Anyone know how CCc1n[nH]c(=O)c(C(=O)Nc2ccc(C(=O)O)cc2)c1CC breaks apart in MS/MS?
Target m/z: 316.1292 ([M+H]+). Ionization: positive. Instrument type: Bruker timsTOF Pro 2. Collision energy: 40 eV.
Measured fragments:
- 77.0386 (161) = C6H5+
- 79.0547 (66) = C6H7+
- 92.0500 (146) = C6H6N+
- 95.0496 (110) = C6H7O+
- 95.0610 (87) = C5H7N2+
- 108.0450 (88) = C6H6NO+
- 109.0292 (53)
- 120.0452 (546) = C7H6NO+
- 123.0917 (59) = C7H11N2+
- 151.0876 (154) = C8H11N2O+
- 179.0820 (1000) = C9H11N2O2+
- 298.1202 (84) = C16H16N3O3+
